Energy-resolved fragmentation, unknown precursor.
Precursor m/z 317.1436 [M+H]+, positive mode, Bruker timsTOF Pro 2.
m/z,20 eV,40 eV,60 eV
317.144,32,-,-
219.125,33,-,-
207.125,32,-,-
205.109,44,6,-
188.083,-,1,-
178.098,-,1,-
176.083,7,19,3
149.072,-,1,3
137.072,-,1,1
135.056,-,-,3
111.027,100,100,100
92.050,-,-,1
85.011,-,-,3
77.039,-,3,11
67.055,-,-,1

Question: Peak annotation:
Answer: 219.125 C11H15N4O+; 207.125 C10H15N4O+; 205.109 C10H13N4O+; 176.083 C9H10N3O+; 111.027 C6H7S+
Question: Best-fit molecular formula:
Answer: C16H20N4OS
Question: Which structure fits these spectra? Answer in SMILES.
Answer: Cc1ccsc1CN(C)Cc1nc(N)c2c(C)c(C)oc2n1
